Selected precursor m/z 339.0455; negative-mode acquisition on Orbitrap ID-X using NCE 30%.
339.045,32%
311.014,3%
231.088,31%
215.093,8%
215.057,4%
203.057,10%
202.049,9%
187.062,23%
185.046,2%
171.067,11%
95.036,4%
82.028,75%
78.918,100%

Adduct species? [M-H]-. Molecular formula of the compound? C13H17BrN4O2. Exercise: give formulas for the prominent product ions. 231.088 C11H11N4O2-, 215.093 C11H11N4O-, 95.036 C3H3N4-, 82.028 C2H2N4-, 78.918 Br-. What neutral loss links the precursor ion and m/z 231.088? C2H5Br. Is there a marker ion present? 78.918 = bromide. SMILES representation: CCOc1cc(CNc2ncn[nH]2)cc(Br)c1OCC. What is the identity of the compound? N-(3-bromo-4,5-diethoxybenzyl)-1H-1,2,4-triazol-3-amine.
